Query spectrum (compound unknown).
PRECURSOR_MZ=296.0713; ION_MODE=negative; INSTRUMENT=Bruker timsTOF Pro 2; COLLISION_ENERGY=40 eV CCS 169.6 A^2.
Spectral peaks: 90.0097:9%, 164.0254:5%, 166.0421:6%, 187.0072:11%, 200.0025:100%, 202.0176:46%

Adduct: [M-H]-
Formula: C15H12ClN5
Smiles: Cn1cc(CNc2c(C#N)cnc3ccc(Cl)cc23)cn1
